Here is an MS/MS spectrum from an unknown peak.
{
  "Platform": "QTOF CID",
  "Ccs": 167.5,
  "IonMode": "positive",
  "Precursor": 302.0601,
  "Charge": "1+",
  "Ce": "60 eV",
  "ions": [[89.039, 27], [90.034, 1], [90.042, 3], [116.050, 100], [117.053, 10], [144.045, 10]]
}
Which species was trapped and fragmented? [M+H]+
Formula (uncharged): C14H11N3O3S
Assigned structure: OC(=O)c1csc(CNC(=O)c2cccc3cc[nH]c23)n1
